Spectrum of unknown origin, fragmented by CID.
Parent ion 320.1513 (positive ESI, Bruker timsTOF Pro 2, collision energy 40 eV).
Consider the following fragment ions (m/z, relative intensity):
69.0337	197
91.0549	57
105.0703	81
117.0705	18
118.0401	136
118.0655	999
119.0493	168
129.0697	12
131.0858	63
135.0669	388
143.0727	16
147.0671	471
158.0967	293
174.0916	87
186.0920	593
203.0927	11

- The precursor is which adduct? [M+H]+
- Any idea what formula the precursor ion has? C18H18N5O+
- How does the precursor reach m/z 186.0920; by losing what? C6H6N4
- What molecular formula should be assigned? C18H17N5O
- Any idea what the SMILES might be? Cc1ccc(-c2nc(CCNc3ncnc4[nH]ccc34)co2)cc1
